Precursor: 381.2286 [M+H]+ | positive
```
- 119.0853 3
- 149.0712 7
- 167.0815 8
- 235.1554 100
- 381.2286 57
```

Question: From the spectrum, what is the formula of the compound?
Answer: C22H28N4O2
Question: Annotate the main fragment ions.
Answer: 235.1554 C12H19N4O+; 149.0712 C8H9N2O+
Question: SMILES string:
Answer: CCC(C(=O)N1CCN(C(=O)c2cc3n(n2)CCCC3)CC1)c1ccccc1
Question: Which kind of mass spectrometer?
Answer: Orbitrap ID-X
Question: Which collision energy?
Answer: NCE 20
